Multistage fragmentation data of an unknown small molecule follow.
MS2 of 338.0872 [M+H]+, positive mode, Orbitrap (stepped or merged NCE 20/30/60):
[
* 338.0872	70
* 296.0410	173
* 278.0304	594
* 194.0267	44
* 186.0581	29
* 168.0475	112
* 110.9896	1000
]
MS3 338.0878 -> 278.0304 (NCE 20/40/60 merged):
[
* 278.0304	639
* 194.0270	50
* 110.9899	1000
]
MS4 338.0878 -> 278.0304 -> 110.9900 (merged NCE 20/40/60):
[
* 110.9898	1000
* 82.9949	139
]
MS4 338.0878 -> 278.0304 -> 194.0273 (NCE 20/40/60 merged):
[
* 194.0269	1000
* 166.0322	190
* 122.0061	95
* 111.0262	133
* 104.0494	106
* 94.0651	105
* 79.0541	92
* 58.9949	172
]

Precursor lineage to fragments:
C16H20NO3S2+ -(C3H8O)-> C13H12NO2S2+ -(C8H9NOS)-> C5H3OS+
C16H20NO3S2+ -(C3H8O)-> C13H12NO2S2+ -(C4H4S)-> C9H8NO2S+
Formula	C16H19NO3S2
Smiles	CCc1c(C)sc(NC(=O)c2cccs2)c1C(=O)OC(C)C
